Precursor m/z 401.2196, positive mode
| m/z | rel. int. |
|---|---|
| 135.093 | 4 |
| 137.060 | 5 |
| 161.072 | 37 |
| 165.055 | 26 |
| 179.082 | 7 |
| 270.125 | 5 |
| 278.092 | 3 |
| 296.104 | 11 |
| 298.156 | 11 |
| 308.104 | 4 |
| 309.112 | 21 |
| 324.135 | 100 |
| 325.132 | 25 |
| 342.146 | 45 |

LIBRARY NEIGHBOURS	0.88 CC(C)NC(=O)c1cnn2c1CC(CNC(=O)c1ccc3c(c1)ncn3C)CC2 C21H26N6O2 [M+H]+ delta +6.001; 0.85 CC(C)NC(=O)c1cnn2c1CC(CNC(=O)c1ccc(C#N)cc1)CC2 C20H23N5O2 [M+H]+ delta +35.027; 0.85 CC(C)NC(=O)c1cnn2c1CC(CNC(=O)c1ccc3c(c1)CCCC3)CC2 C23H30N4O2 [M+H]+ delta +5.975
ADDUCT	[M+H]+
CANDIDATE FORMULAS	C21H28N4O4 (+3.2 ppm), C21H28F4N2O (-3.6 ppm), C15H33FN4O5S (-8.1 ppm); 80 CHNOPSFCl formulas within 10 ppm
FORMULA	C21H28N4O4
NAME	5-{[(3,5-dimethoxyphenyl)formamido]methyl}-N-(propan-2-yl)-4H,5H,6H,7H-pyrazolo[1,5-a]pyridine-3-carboxamide
SMILES	COc1cc(OC)cc(C(=O)NCC2CCn3ncc(C(=O)NC(C)C)c3C2)c1
INSTRUMENT	Bruker timsTOF Pro 2
COLLISION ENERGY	40 eV
CCS	199.1
